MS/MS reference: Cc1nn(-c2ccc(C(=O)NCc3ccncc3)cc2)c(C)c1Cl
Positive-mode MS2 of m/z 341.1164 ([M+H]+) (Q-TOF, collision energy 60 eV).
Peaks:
128.050;61|129.057;48|164.027;100|169.077;67 <C11H9N2+>|170.083;63 <C11H10N2+>|205.053;41 <C11H10ClN2+>|233.048;39 <C12H10ClN2O+>
Collision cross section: 197.5
